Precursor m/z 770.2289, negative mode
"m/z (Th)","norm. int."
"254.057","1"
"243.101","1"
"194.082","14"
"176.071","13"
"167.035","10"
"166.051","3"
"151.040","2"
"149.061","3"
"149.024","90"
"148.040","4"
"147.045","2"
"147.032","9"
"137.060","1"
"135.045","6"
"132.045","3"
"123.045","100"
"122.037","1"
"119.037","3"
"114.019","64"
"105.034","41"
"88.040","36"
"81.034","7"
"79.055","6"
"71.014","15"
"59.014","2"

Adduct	[M-H]-
Neutral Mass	771.2374
Formula	C37H41NO17
Precursor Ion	C37H40NO17-
Class	Tannins / Hydrolyzable tannins
Smiles	O=C(Oc1cc(C)c(C(=O)NC(C)C(=O)O)c(O)c1)c1c(C)cc(OC(=O)c2c(C)cc(OC)cc2OC)cc1OC1OC(CO)C(O)C(O)C1OC(C)=O
Name	Amidepsine H
Instrument	Orbitrap ID-X
Collision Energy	NCE 60%
